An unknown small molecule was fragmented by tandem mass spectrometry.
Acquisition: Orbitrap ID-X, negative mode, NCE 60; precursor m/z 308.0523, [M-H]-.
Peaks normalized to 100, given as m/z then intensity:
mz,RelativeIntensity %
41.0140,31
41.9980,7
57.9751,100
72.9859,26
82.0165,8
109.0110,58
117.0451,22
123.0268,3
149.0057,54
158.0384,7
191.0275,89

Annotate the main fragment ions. 158.0384 C5H8N3OS-; 149.0057 C8H5OS-; 123.0268 C7H7S-; 109.0110 C6H5S-; 57.9751 CNS-; 41.9980 CNO-. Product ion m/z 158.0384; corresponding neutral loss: C8H6OS. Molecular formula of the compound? C13H15N3O2S2. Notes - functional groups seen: amide, thioether, benzene ring. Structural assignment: CCOCc1nnc(NC(=O)CSc2ccccc2)s1.
